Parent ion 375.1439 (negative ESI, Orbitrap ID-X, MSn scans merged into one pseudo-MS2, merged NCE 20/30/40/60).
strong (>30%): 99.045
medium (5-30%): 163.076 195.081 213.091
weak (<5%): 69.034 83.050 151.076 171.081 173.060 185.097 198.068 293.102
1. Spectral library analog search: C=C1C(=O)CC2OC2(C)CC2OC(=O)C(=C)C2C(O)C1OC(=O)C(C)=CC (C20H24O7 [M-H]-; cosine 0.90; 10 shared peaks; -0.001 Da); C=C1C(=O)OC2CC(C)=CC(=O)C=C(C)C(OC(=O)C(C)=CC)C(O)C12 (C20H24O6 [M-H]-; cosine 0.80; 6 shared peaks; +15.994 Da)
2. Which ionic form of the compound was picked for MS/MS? [M-H]-
3. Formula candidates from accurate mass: C15H24F4O6 (+0.7 ppm), C20H24O7 (-2.7 ppm), C14H28ClF2N2O3P (+4.7 ppm); 54 CHNOPSFCl formulas within 5 ppm
4. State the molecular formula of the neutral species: C20H24O7
5. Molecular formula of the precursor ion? C20H23O7-
6. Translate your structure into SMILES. C=C1CC(=O)C2OC2(C)CC2OC(=O)C(=C)C2C(O)C1OC(=O)C(C)=CC
